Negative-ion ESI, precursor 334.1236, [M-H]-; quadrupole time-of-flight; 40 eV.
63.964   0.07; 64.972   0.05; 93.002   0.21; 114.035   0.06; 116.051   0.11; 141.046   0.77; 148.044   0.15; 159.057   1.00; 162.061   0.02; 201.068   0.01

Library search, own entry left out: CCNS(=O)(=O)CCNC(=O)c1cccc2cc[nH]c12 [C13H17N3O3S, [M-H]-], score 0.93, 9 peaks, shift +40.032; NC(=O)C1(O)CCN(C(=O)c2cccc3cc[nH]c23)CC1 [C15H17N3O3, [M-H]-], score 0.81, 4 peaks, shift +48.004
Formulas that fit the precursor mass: C16H21N3O3S (+1.5 ppm), C14H23FNO5P (+3.2 ppm), C12H20F2N5O2P (-4.2 ppm), C14H18FN7S (-5.9 ppm), C10H21ClF3N5O2 (-8.1 ppm); 58 CHNOPSFCl formulas within 10 ppm
Composition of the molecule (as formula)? C16H21N3O3S
DBE: 8
Groups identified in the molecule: amide; sulfonamide; benzene ring; indole
Which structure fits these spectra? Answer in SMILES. O=C(NCCS(=O)(=O)NCC1CCC1)c1cccc2cc[nH]c12
Molecule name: N-{2-[(cyclobutylmethyl)sulfamoyl]ethyl}-1H-indole-7-carboxamide
